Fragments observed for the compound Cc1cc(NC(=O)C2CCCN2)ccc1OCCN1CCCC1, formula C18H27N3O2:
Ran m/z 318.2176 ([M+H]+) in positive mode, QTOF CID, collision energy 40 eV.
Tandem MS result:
70.065 999
84.080 216
96.082 50
98.097 705
150.091 97
221.165 284
